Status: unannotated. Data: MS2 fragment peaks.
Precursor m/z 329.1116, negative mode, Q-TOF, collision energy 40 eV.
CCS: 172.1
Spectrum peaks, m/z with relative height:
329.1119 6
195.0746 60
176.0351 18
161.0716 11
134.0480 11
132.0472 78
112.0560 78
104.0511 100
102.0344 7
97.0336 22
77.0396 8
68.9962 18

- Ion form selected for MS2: [M-H]-
- How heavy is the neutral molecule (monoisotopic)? 330.1191
- Any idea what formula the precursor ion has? C15H16F3N2O3-
- Formula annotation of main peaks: 195.0746 C7H10F3N2O-; 176.0351 C9H6NO3-; 112.0560 C6H7FN-; 104.0511 C7H6N-; 68.9962 CF3-
- Give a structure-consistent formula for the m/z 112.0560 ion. C6H7FN-
- If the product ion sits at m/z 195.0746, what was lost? C8H6O2
- Neutral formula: C15H17F3N2O3
- How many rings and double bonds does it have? 7
- Groups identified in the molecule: carboxylic acid; urea; benzene ring; pyrrolidine; trifluoromethyl
- SMILES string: CC1(C(F)(F)F)CCN(C(=O)NCc2cccc(C(=O)O)c2)C1
- What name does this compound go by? 3-({[3-methyl-3-(trifluoromethyl)pyrrolidine-1-carbonyl]amino}methyl)benzoic acid
